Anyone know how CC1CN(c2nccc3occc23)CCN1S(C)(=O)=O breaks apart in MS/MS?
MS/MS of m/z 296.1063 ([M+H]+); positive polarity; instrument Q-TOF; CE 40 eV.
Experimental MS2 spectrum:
{135.0562 [100] [C7H7N2O+], 161.0716 [80] [C9H9N2O+], 147.0570 [38] [C5H11N2OS+], 134.0488 [34] [C7H6N2O+], 148.0638 [26] [C8H8N2O+], 173.0719 [23] [C10H9N2O+], 120.0453 [20] [C7H6NO+], 159.0558 [17] [C9H7N2O+], 175.0875 [12] [C10H11N2O+], 119.0373 [9] [C7H5NO+], 296.1069 [8] [C13H18N3O3S+], 201.1030 [7] [C12H13N2O+], 118.0298 [7] [C7H4NO+], 202.0990 [4] [C11H12N3O+], 187.0874 [4] [C11H11N2O+], 82.0663 [3] [C5H8N+], 188.0902 [3]}
CCS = 158.0
